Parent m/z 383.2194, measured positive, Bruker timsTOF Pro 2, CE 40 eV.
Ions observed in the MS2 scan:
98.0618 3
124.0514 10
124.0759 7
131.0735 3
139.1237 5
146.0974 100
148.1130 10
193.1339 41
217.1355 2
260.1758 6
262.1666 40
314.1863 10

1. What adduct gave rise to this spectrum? [M+H]+
2. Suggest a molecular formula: C20H26N6O2
3. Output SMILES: O=C(CCn1cncn1)N1CCN(C2CCCN(c3ccccc3)C2=O)CC1
